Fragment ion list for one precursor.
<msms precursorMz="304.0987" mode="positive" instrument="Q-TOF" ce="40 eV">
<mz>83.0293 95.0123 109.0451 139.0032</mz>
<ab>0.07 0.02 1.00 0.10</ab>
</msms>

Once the [M+H]+ adduct is accounted for, M = 304.0987 - 1.0073 = 303.0914 Da.
Entry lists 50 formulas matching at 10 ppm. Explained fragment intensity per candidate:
C13H15F2NO5 -1.3 ppm, 100%
C9H11F6N5 -1.5 ppm, 100%
C16H14FNO4 +2.4 ppm, 100%
C14H11F2N5O -5.8 ppm, 100%
C9H11F2N7O3 +7.5 ppm, 100%
Tie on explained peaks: C16H14FNO4 vs C9H11F6N5. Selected C16H14FNO4 at +2.4 ppm, RDBE 10.
Peak-by-peak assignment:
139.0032 C6H3O4+, loss of C10H12FN
109.0451 C7H6F+, loss of C9H9NO4; fluorobenzyl
Explained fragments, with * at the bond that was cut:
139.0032 *C(=O)c1ccc(C(=O)O)o1
109.0451 *Cc1cccc(F)c1
The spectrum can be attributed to 5-{cyclopropyl[(3-fluorophenyl)methyl]carbamoyl}furan-2-carboxylic acid, C16H14FNO4, O=C(O)c1ccc(C(=O)N(Cc2cccc(F)c2)C2CC2)o1.
